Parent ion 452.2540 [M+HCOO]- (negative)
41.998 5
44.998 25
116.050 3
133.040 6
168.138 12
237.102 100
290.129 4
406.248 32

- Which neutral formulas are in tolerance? C17H37N5O4S (-2.0 ppm), C22H37ClF3N (-2.1 ppm), C17H34FN5O5 (+3.4 ppm), C25H33N3O2 (-3.6 ppm); 17 CHNOPSFCl formulas within 5 ppm
- Candidate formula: C25H33N3O2
- Annotated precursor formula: C26H34N3O4-
- Parent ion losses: CH2O2 (formic acid from the adduct) to 406.248
- List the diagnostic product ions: 41.998 = cyanate
- In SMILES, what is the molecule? C1(C(C)C)CCC(C(=O)NC(Cc2ccccc2)C(=O)NCc2ccccn2)CC1
- Instrument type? Orbitrap ID-X, MSn scans merged into one pseudo-MS2
- Which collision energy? NCE 15/20/40/60 merged
